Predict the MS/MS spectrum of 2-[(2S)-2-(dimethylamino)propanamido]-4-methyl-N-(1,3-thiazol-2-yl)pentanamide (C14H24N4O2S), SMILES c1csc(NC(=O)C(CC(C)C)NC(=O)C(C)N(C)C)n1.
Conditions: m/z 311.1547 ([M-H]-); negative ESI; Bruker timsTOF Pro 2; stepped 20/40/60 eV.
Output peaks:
#peak_mz	Rel. Int.	Ion
311.1550	100.0	C14H23N4O2S-
99.0024	62.0	C3H3N2S-
211.1457	23.8	C11H19N2O2-
178.0985	12.6
212.0866	6.6	C9H14N3OS-
97.9944	2.1	C3H2N2S-
Ion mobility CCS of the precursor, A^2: 179.3
